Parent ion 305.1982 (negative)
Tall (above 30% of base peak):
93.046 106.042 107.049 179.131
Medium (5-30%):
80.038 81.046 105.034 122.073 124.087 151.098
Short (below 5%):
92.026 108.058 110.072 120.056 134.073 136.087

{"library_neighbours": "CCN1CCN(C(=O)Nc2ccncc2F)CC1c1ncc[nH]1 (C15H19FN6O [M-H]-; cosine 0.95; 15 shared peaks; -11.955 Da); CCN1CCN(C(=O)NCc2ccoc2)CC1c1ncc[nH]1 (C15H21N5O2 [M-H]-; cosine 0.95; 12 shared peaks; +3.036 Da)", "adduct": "[M-H]-", "formula": "C16H26N4O2", "precursor_ion": "C16H25N4O2-", "fragments": "179.131 C9H15N4-, 107.049 C7H7O-, 106.042 C5H4N3-, 93.046 C5H5N2-, 80.038 C4H4N2-", "groups": "amide, alcohol, tertiary amine, piperazine, imidazole", "smiles": "CCN1CCN(C(=O)C2(O)CCCCC2)CC1c1ncc[nH]1", "instrument": "Bruker timsTOF Pro 2", "collision_energy": "60 eV", "ccs": "172.8"}
